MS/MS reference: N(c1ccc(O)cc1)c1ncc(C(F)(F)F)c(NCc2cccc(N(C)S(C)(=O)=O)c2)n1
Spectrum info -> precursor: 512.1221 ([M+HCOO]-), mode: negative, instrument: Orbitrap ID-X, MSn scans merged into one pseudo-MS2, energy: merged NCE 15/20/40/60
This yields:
{"masses": [466.114, 388.137, 387.130, 368.131, 367.123, 347.117, 346.109, 342.134, 328.119, 327.111, 326.103, 299.092, 298.109, 298.084, 221.082, 180.026, 160.087, 133.040, 132.032, 78.985], "heights": [78, 23, 12, 26, 29, 33, 37, 20, 18, 55, 100, 10, 10, 11, 17, 9, 9, 51, 29, 19], "label": ["C20H19F3N5O3S-", "", "", "", "C19H19N4O2S-", "", "", "", "", "", "", "", "", "", "", "", "", "", "", "CH3O2S-"]}
